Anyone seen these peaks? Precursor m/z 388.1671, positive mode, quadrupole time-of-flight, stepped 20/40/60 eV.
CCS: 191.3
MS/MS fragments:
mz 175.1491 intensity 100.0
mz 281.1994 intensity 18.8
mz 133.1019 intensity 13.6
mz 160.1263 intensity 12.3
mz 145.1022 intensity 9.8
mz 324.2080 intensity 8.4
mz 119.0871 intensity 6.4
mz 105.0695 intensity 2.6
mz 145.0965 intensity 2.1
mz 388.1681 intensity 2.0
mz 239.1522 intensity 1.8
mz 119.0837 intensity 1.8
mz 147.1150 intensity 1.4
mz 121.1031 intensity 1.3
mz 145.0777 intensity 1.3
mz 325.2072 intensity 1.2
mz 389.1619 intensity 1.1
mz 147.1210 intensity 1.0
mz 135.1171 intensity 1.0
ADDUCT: [M+Na]+
NEUTRAL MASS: 365.1773
PRECURSOR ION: C18H27N3NaO3S+
FRAGMENTS: 175.1491 C13H19+, 160.1263 C12H16+, 145.1022 C11H13+, 119.0871 C9H11+
FORMULA: C18H27N3O3S
RDBE: 7
GROUPS: sulfone, benzene ring
SMILES: O=S(=O)(Cc1c(C)cc(C(C)(C)C)cc1C)c1nnc(O)n1CCC
